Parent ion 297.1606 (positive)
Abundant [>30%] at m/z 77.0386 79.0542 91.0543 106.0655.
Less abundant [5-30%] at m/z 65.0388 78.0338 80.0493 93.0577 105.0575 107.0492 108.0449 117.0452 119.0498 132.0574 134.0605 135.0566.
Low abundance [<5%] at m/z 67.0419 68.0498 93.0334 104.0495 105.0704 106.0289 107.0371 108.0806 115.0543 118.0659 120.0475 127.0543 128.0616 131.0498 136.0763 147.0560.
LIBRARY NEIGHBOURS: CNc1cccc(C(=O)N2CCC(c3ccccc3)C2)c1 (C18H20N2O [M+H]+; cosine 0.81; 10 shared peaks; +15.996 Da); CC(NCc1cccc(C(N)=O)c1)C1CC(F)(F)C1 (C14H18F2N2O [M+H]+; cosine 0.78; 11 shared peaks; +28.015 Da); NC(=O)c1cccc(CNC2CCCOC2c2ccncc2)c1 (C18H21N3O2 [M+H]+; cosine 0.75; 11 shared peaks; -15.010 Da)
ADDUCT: [M+H]+
NEUTRAL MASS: 296.1525
FORMULA: C18H20N2O2
FRAGMENTS: 106.0655 C7H8N+, 79.0542 C6H7+, 77.0386 C6H5+
SMILES: O=C(c1cc[nH]c1C1CC1)N1CCC(Oc2ccccc2)C1
INSTRUMENT: Bruker timsTOF Pro 2
COLLISION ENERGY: 60 eV
CCS: 171.7
